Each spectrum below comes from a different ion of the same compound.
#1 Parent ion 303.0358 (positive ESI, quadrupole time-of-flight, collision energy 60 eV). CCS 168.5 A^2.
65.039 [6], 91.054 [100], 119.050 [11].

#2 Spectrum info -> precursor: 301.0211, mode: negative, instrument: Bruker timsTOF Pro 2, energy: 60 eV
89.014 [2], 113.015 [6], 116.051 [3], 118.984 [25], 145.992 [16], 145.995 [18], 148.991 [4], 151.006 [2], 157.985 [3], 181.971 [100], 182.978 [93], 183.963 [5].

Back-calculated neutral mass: 302.0285 from 303.0358 as [M+H]+, 302.0284 from 301.0211 as [M-H]-.
Question: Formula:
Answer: C15H11ClN2OS
Question: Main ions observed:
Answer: from the [M+H]+ precursor, 119.050 C8H7O+; 91.054 C7H7+
Question: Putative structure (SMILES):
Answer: Cc1ccccc1C(=O)Nc1nc2ccc(Cl)cc2s1
